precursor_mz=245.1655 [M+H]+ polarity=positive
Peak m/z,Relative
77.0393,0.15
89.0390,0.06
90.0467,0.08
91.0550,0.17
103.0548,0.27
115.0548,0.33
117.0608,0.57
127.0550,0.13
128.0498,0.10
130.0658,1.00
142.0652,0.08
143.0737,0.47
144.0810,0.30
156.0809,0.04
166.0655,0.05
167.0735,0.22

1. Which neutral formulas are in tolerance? C12H21FN2O2 (-2.0 ppm), C15H20N2O (+2.7 ppm), C13H25O2P (-4.1 ppm); 6 CHNOPSFCl formulas within 10 ppm
2. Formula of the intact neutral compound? C15H20N2O
3. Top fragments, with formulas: 167.0735 C12H9N+; 144.0810 C10H10N+; 143.0737 C10H9N+; 130.0658 C9H8N+; 128.0498 C9H6N+; 127.0550 C10H7+; 115.0548 C9H7+; 77.0393 C6H5+
4. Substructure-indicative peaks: 130.0658 = indolylmethyl (quinolinium), 77.0393 = phenyl
5. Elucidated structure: O=C(CCCc1c[nH]c2ccccc12)NC(C)C
6. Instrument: Bruker timsTOF Pro 2
7. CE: 60 eV
8. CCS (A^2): 156.7
